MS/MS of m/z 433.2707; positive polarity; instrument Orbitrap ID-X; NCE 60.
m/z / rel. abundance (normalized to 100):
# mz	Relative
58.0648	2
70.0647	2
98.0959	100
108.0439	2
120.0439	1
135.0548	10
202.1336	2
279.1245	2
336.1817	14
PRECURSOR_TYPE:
[M+H]+
Give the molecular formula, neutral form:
C25H32N6O
What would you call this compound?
MELK-8a
2D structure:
CN1CCN(c2ccc(-n3cc(-c4ccncc4OCC4CCNCC4)cn3)cc2)CC1
